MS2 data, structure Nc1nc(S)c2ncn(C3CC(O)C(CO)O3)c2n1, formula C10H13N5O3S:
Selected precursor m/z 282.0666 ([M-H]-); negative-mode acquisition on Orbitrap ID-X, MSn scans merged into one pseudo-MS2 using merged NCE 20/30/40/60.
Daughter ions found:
abundant, 30-100%: [282.0654 [C10H12N5O3S-], 166.0190 [C5H4N5S-], 132.0314 [C5H2N5-], 66.0096]
less abundant, 5-30%: [248.0781 [C10H10N5O3-], 192.0345 [C7H6N5S-], 158.0471 [C7H4N5-], 131.0235 [C5HN5-], 107.0361, 82.0409, 57.9754]
low abundance, 0-5%: [123.9973, 105.0205, 81.9755, 41.0143]
